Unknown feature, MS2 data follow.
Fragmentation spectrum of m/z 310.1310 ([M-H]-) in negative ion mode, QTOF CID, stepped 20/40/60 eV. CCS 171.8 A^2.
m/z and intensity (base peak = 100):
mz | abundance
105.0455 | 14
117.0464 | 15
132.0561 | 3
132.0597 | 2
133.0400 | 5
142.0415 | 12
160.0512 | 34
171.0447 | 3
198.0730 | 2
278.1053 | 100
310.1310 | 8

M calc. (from [M-H]-): 310.1310 + 1.0073 = 311.1383 Da
Accurate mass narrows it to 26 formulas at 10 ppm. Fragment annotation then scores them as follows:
C16H17N5O2 +0.2 ppm, 99%
C13H18FN5O3 -3.5 ppm, 99%
C11H17F4N5O +4.3 ppm, 84%
C14H22N3O3P -5.1 ppm, 99%
C15H22ClN3O2 -5.7 ppm, 91%
Result: C16H17N5O2 (+0.2 ppm, RDBE 11). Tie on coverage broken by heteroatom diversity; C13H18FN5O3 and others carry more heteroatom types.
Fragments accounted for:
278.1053 C15H12N5O-, loss of methanol (CH4O)
160.0512 C8H6N3O-, loss of C8H10N2O
142.0415 C8H4N3-, loss of C8H12N2O2
117.0464 C7H5N2-, loss of C9H11N3O2
105.0455 C6H5N2-, loss of C10H11N3O2
Substructure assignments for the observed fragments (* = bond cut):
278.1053 *C1CC(c2ncc[nH]2)N(C(=O)c2ccc(C#N)c(C)n2)C1
160.0512 *N(*)C(=O)c1ccc(C#N)c(C)n1
117.0464 *c1ccc(C#N)c(C)n1
105.0455 *c1ccc(C#N)c(*)n1
Best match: 6-[(4R)-2-(1H-imidazol-2-yl)-4-methoxypyrrolidine-1-carbonyl]-2-methylpyridine-3-carbonitrile (C16H17N5O2), SMILES COC1CC(c2ncc[nH]2)N(C(=O)c2ccc(C#N)c(C)n2)C1
The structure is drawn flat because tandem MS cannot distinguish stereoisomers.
